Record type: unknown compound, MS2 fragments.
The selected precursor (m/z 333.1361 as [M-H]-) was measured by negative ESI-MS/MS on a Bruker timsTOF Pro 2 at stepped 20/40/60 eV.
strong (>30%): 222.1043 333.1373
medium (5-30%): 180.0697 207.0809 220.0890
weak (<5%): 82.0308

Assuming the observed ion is [M-H]-, M is 333.1361 + 1.0073 = 334.1434 Da.
At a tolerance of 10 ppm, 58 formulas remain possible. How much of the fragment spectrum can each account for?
C19H18N4O2 +1.2 ppm, 100%
C16H19FN4O3 -2.2 ppm, 100%
C9H16F2N10O2 +2.4 ppm, 100%
C11H22N6O4S +3.1 ppm, 100%
C17H23N2O3P -3.7 ppm, 100%
NOTE: C19H18N4O2 and C16H19FN4O3 tie on coverage -> reporting C19H18N4O2 (+1.2 ppm, RDBE 13)
MS2 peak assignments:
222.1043 C14H12N3-, loss of C5H5NO2
220.0890 C14H10N3-, loss of C5H7NO2
Product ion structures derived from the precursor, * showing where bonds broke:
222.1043 *Nc1cccc(-c2nc3ccccc3n2C)c1
220.0890 *Nc1cccc(-c2nc3ccccc3n2C)c1
It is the C19H18N4O2 compound drawn as Cn1c(-c2cccc(NC(=O)C3CCC(=O)N3)c2)nc2ccccc21.
